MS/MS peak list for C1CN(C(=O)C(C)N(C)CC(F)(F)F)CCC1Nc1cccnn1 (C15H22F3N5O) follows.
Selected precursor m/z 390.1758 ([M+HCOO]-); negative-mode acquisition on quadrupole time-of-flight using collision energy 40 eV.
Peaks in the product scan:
#1 94.0432 / 4
#2 113.0169 / 4
#3 120.0544 / 4
#4 148.0884 / 14 C8H10N3-
#5 177.1143 / 70 C9H13N4-
#6 260.1489 / 21
#7 304.1554 / 4
#8 305.1663 / 4
#9 324.1636 / 100 C15H20F2N5O-
#10 325.1563 / 4
#11 344.1611 / 6
#12 344.1670 / 6 C15H21F3N5O-
CCS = 191.6
